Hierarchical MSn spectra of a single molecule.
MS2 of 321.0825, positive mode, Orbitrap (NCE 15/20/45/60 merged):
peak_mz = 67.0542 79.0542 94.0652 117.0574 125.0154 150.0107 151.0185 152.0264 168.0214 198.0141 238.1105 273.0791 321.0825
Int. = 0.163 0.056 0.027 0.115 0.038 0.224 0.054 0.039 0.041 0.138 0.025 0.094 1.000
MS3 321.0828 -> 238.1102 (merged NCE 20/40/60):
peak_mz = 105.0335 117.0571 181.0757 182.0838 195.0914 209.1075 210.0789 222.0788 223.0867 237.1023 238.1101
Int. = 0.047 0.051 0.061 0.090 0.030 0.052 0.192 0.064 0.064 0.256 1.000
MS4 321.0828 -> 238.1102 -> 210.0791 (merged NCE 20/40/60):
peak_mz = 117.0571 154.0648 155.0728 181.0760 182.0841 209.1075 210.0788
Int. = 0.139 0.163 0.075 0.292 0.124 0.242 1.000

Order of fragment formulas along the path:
C16H18ClN2OS+ -(CH4ClS)-> C15H14N2O+ -(C2H4)-> C13H10N2O+
- How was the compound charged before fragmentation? [M+H]+
- Write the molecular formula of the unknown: C16H17ClN2OS
- Structure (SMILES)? CSc1nc2c(c(=O)n1-c1cccc(Cl)c1C)CCCC2
